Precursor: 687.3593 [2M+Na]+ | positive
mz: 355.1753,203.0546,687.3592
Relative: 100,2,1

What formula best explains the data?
C17H24N4O3
Precursor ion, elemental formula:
C34H48N8NaO6+
Note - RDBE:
8
Instrument:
Bruker timsTOF Pro 2
CE:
20/40/60 eV combined
CCS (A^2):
277.7
